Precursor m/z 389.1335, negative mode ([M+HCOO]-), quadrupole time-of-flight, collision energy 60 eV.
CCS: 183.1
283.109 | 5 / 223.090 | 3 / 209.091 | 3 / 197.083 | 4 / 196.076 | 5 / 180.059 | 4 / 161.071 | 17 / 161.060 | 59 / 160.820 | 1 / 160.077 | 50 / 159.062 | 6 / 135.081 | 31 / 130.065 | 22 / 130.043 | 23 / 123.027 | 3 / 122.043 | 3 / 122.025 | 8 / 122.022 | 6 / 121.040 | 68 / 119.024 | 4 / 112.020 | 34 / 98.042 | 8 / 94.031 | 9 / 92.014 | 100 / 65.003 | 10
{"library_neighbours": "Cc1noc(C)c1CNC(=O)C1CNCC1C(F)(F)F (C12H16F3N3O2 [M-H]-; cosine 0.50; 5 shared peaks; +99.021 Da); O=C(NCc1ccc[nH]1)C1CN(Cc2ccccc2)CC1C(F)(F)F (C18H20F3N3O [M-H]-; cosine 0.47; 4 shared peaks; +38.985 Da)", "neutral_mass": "344.1348", "formula": "C16H19F3N2O3", "groups": "amide, methoxy, benzene ring, pyrrolidine, trifluoromethyl", "smiles": "COCc1cccc(CC(=O)N2CC(C(N)=O)C(C(F)(F)F)C2)c1"}
